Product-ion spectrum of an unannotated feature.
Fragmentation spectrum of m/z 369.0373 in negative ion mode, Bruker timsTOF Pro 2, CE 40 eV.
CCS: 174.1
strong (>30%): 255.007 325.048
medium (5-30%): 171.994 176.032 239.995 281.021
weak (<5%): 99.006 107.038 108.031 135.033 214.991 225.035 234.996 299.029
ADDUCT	[M-H]-
NEUTRAL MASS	370.0446
PRECURSOR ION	C12H12F3N2O6S-
FRAGMENTS	325.048 C11H12F3N2O4S-; 281.021 C9H8F3N2O3S-; 255.007 C9H7N2O5S-
NEUTRAL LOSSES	CO2 (carbon dioxide) to 325.048
FORMULA	C12H13F3N2O6S
RDBE	6
GROUPS	carboxylic acid, sulfonamide, pyridine, morpholine, trifluoromethyl
SMILES	OC(=O)C1CN(S(=O)(=O)c2ccc(OCC(F)(F)F)nc2)CCO1
